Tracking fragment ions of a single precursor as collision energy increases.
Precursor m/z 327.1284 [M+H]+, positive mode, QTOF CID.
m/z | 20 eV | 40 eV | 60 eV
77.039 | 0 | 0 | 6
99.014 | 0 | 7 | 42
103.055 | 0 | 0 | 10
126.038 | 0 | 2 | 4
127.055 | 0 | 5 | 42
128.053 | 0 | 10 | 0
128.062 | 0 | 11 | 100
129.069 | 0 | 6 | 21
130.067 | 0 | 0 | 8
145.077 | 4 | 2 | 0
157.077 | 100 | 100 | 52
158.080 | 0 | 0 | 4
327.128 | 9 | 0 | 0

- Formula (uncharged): C17H18N4OS
- SMILES: CCCc1ncc(C(=O)NCc2ccc(-c3ccn[nH]3)cc2)s1
- State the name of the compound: 2-propyl-N-{[4-(1H-pyrazol-5-yl)phenyl]methyl}-1,3-thiazole-5-carboxamide
